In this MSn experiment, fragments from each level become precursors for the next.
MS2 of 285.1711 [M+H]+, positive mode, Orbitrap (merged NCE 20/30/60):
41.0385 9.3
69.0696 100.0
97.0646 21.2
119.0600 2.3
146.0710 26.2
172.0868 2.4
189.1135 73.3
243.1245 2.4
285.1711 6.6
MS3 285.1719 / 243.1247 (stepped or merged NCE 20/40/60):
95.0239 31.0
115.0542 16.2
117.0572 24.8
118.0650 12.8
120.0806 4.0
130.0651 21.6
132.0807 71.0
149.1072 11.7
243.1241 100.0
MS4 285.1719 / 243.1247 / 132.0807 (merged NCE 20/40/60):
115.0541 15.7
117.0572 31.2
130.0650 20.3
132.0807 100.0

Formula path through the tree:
C16H21N4O+, minus C3H6 gives C13H15N4O+, minus C4H5N3O gives C9H10N+
- Which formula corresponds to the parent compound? C16H20N4O
- Structural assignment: N#Cc1cccc(N2CCN(C(=O)C3CCCC3)CC2)n1
